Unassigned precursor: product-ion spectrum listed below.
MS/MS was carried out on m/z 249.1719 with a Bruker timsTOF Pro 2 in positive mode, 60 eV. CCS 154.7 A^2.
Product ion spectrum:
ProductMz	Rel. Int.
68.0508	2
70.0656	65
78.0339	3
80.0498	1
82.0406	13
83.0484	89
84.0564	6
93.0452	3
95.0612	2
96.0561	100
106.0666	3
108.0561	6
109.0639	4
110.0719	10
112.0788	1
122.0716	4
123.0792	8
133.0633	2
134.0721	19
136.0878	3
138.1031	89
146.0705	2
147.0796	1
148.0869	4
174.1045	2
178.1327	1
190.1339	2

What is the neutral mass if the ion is [M+H]+? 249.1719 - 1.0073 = 248.1646 Da.
Within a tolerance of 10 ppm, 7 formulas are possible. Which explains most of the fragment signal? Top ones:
C10H21FN4O2 -0.9 ppm, 49%
C11H25N2O2P -3.0 ppm, 93%
C13H20N4O +3.7 ppm, 100%
C10H24N4OS -9.9 ppm, 37%
m/z 146.0705 unexplained by C11H25N2O2P; explained by C13H20N4O as C8H8N3+.
Fragment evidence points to C13H20N4O; deviation +3.7 ppm, 6 rings plus double bonds.
Product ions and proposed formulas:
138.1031 C7H12N3+, loss of C6H9NO
134.0721 C7H8N3+, loss of C6H13NO
96.0561 C4H6N3+, loss of C9H15NO
83.0484 C5H7O+, loss of C8H14N4
70.0656 C4H8N+, loss of C9H13N3O; pyrrolinium (proline/pyrrolidine immonium)
Our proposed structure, CC(=O)N1CCCC1c1nnc2n1CCCCC2, matches the formula C13H20N4O.
The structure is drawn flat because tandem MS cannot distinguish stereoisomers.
